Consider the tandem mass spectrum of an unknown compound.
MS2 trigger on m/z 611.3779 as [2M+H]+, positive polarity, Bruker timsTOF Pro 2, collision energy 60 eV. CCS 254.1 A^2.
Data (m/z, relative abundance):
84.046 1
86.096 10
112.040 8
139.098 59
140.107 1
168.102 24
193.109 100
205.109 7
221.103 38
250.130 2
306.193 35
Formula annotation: C15H23N5O2. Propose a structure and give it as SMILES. O=C1CC(C(=O)N2CC(C)Cn3ncnc32)CN1CC(C)C.
